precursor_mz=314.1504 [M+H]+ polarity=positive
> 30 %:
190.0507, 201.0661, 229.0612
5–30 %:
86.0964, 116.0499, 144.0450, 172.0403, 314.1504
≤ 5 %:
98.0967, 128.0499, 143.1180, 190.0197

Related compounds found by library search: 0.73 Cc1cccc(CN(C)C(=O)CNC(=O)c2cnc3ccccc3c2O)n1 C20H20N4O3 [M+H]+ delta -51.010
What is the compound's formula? C17H19N3O3
What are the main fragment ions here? 229.0612 C12H9N2O3+; 201.0661 C11H9N2O2+; 86.0964 C5H12N+
How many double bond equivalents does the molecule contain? 10
SMILES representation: CC1CCN(C(=O)CNC(=O)c2c[nH]c3ccccc3c2=O)C1
Which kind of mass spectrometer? Orbitrap ID-X
Energy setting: stepped or merged NCE 15/20/60
